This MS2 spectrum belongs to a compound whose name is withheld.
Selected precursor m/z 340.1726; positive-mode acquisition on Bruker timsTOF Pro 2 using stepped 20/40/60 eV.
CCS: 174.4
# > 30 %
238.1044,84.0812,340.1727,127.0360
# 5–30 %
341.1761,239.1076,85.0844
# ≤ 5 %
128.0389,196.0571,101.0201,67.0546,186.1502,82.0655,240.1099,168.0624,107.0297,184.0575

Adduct [M+H]+ -> M = 340.1726 - 1.0073 = 339.1653 Da
34 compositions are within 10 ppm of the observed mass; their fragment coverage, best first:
C18H23F2NO3 +2.1 ppm, 90%
C12H24F2N5O2P +5.2 ppm, 90%
C13H21N7O4 -0.5 ppm, 86%
C13H29N3O3S2 +0.9 ppm, 86%
Rather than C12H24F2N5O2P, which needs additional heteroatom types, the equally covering C18H23F2NO3 is selected (+2.1 ppm, RDBE 7).
Fragments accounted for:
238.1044 C13H14F2NO+, loss of C5H10O2
127.0360 C7H5F2+, loss of C11H19NO3
84.0812 C5H10N+, loss of C13H14F2O3; tetrahydropyridinium (piperidine type)
Structural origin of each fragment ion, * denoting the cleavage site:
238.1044 *C1CCN(C(=O)Cc2ccc(F)c(F)c2)CC1
127.0360 *Cc1ccc(F)c(F)c1
84.0812 *C1CCN(*)CC1
Record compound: 2-(3,4-difluorophenyl)-1-{4-[(oxolan-3-yl)methoxy]piperidin-1-yl}ethan-1-one [C18H23F2NO3] O=C(Cc1ccc(F)c(F)c1)N1CCC(OCC2CCOC2)CC1
